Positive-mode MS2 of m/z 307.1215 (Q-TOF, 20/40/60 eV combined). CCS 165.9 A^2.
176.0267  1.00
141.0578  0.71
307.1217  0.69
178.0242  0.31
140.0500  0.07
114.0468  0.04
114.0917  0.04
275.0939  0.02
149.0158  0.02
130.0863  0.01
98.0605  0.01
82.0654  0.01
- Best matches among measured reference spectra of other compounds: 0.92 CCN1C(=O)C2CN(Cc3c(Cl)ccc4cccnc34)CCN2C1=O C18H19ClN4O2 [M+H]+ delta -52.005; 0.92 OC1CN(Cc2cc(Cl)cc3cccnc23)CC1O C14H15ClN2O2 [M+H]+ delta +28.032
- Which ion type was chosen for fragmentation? [M+H]+
- Suggest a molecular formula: C16H19ClN2O2
- Assign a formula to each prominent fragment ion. 176.0267 C10H7ClN+; 141.0578 C10H7N+; 140.0500 C10H6N+; 114.0917 C6H12NO+
- Propose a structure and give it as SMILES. COC1CC(CO)N(Cc2cc(Cl)cc3cccnc23)C1
